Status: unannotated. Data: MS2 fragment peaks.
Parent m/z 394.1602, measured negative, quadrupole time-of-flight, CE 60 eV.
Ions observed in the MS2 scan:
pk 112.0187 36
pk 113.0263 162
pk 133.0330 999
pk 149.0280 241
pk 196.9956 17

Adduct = [M-H]-
Neutral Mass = 395.1679
Precursor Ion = C19H25FN3O3S-
Fragments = 133.0330 C5H9O2S-
Formula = C19H26FN3O3S
Rdbe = 8
Groups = amide, sulfonamide, benzene ring, indole, piperidine, aryl fluoride
Smiles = CC(C)C(C)NC(=O)C1CCN(S(=O)(=O)c2c[nH]c3cccc(F)c23)CC1
Name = 1-[(4-fluoro-1H-indol-3-yl)sulfonyl]-N-(3-methylbutan-2-yl)piperidine-4-carboxamide
